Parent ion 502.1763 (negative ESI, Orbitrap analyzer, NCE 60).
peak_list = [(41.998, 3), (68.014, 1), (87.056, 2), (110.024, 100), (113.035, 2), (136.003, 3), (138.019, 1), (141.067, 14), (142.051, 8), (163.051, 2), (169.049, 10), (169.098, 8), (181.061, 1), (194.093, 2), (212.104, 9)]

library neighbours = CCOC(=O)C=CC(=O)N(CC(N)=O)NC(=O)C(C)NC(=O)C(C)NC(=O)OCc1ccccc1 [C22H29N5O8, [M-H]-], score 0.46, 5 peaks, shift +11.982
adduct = [M+Cl]-
formula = C22H30FN3O7
class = Peptidomimetics / Hybrid peptides
smiles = O=C(NC(CC(=O)OC)C(=O)CF)C(C)NC(=O)C(NC(=O)OCc1ccccc1)C(C)C
